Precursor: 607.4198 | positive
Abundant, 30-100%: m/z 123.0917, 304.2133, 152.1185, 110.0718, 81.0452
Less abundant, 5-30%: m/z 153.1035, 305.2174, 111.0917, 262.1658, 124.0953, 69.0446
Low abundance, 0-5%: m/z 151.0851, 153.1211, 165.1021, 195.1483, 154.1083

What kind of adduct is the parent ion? [2M+H]+. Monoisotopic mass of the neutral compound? 303.2059. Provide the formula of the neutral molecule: C16H25N5O. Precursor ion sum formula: C32H51N10O2+. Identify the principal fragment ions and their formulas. 304.2133 C16H26N5O+, 262.1658 C13H20N5O+, 153.1035 C8H13N2O+, 152.1185 C8H14N3+, 123.0917 C7H11N2+, 111.0917 C6H11N2+, 110.0718 C5H8N3+, 81.0452 C4H5N2+. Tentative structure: CC(C)n1cncc1CNCC1CCCOC1c1cn[nH]c1. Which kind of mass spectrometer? Bruker timsTOF Pro 2. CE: 60 eV. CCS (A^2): 251.3.
